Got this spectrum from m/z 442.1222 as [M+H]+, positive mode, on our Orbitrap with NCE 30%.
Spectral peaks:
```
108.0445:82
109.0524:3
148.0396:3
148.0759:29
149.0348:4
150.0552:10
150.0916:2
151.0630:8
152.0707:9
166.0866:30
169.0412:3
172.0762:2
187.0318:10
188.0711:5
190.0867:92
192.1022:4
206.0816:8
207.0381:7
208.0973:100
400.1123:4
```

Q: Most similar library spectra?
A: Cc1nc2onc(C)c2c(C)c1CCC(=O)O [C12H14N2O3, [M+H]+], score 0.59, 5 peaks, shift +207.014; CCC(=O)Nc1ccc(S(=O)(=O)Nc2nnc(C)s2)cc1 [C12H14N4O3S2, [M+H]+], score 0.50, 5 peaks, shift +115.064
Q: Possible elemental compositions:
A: C19H18F3N3O6 (+0.3 ppm), C15H31ClF2NO3PS2 (+2.2 ppm), C12H25ClFN3O11 (-2.8 ppm), C16H25ClFN3O6S (+2.9 ppm); 137 CHNOPSFCl formulas within 5 ppm
Q: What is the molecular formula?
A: C19H18F3N3O6
Q: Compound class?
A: Benzenoids > Benzene and substituted derivatives > Anilides
Q: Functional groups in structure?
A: amide; alcohol; nitro; benzene ring; trifluoromethyl
Q: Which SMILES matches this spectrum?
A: CC(=O)Nc1ccc(OCC(C)(O)C(=O)Nc2ccc([N+](=O)[O-])c(C(F)(F)F)c2)cc1
Q: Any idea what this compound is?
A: Andarine
